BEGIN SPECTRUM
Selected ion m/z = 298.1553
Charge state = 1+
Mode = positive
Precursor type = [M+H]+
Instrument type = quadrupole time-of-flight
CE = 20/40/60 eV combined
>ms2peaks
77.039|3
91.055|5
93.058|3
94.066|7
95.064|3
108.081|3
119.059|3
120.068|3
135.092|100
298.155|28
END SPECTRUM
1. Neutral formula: C17H19N3O2
2. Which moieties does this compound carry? amide, benzene ring, pyrazole
3. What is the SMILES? Cn1ncc2c1CCCC2NC(=O)C1Cc2ccccc2O1
